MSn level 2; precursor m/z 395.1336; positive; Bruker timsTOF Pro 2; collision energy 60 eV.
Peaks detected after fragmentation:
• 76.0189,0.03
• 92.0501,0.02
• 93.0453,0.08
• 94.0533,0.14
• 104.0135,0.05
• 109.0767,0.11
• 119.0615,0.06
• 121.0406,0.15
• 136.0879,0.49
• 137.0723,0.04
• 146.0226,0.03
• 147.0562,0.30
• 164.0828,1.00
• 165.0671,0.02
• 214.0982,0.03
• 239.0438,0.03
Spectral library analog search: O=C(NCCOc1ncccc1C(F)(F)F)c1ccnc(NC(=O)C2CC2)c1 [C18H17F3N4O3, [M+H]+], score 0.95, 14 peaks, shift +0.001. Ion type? [M+H]+. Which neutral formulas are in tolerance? C22H25Cl2FO (-0.8 ppm), C10H24F2N6O4S2 (-1.3 ppm), C18H17F3N4O3 (+2.7 ppm), C13H18N10O3S (-5.3 ppm); 164 CHNOPSFCl formulas within 10 ppm. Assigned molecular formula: C18H17F3N4O3. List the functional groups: amide, pyridine, trifluoromethyl. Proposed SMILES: c1(NC(=O)C2CC2)cc(C(=O)NCCOc2cccc(C(F)(F)F)n2)ccn1.
